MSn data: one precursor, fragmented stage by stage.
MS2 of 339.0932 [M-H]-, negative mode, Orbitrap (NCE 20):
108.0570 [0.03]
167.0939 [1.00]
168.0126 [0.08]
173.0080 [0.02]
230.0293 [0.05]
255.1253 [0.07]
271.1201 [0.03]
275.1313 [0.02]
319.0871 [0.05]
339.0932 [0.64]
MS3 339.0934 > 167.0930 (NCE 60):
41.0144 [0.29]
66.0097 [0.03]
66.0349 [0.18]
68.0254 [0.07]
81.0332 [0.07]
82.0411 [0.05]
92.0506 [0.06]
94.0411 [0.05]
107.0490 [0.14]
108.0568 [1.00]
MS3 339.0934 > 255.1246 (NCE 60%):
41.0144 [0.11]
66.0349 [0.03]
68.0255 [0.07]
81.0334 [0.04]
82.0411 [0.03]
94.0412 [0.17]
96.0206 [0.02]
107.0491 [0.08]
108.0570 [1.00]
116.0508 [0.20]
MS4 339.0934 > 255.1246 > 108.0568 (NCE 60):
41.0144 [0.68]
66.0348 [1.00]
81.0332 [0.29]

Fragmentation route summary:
C14H16FN4O3S- -(C7H5FO2S)-> C7H11N4O-
Composition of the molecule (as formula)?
C14H17FN4O3S
Q: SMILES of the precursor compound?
O=S(=O)(Cc1ccccc1F)NCC1CCC(c2ncn[nH]2)O1
